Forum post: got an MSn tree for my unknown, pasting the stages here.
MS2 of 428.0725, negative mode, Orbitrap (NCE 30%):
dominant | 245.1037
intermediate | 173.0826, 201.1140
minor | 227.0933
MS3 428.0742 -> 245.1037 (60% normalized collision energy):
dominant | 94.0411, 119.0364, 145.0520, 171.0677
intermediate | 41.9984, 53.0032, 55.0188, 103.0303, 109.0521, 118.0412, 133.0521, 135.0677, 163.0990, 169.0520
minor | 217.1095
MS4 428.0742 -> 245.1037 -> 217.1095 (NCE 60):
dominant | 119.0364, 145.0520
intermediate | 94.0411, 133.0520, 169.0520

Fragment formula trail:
C19H19BrN5O2- -(C7H6BrN)-> C12H13N4O2- -(CO)-> C11H13N4O-
What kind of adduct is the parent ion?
[M-H]-
Anyone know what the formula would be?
C19H20BrN5O2
Assigned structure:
O=C(Nc1cncnc1N1CCCC1)C1CC(=O)N(c2cccc(Br)c2)C1
